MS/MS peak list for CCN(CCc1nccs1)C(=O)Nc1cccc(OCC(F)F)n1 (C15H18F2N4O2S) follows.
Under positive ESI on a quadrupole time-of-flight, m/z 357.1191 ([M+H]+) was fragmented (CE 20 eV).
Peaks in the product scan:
357.119/0.026 C15H19F2N4O2S+, 201.048/0.807, 159.076/0.052, 157.080/1.000 C7H13N2S+, 100.022/0.244 C4H6NS+
CCS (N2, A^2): 179.5
